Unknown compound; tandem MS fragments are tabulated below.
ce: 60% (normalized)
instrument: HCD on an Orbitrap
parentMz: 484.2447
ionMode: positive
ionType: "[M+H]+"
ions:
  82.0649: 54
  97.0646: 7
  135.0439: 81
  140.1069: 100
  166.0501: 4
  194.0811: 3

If [M+H]+ is correct, the neutral compound is 484.2447 - 1.0073 = 483.2374 Da.
At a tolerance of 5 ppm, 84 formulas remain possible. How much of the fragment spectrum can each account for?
C19H33N9O4S -0.4 ppm, 100%
C26H33N3O6 +1.0 ppm, 100%
C23H34FN3O7 -1.4 ppm, 100%
C16H31F2N9O6 +1.8 ppm, 100%
Result: C26H33N3O6 (+1.0 ppm, RDBE 12). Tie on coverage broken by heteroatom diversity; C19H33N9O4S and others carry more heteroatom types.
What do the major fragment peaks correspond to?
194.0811 C10H12NO3+, loss of C16H22N2O3
166.0501 C8H8NO3+, loss of C18H26N2O3
140.1069 C8H14NO+, loss of C18H20N2O5
135.0439 C8H7O2+, loss of C18H27N3O4; methylenedioxybenzyl or methoxybenzoyl
97.0646 C6H9O+, loss of C20H25N3O5
82.0649 C5H8N+, loss of C21H26N2O6
We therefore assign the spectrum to CCOC(=O)c1c(C)[nH]c(C(=O)N2CCC(C(C)C(=O)NCc3ccc4c(c3)OCO4)CC2)c1C, a compound of formula C26H33N3O6.
